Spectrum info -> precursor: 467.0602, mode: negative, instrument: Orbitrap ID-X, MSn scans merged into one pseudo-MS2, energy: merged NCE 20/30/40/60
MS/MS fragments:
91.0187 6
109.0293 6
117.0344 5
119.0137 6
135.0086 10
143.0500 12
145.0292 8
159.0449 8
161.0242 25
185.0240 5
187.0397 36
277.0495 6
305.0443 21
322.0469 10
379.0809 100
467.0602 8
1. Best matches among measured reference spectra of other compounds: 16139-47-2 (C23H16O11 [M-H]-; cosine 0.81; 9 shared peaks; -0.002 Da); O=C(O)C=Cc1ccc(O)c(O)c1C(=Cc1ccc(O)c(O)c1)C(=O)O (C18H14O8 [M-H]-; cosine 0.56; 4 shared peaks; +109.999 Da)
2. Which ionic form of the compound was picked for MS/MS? [M-H]-
3. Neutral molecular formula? C23H16O11
4. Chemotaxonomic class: 1-benzopyrans
5. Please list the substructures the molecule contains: carboxylic acid; alcohol; benzene ring
6. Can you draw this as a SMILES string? O=C(O)c1cc(=O)c2c(OCC(O)COc3cccc4oc(C(=O)O)cc(=O)c34)cccc2o1
7. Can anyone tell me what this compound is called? cromolyn
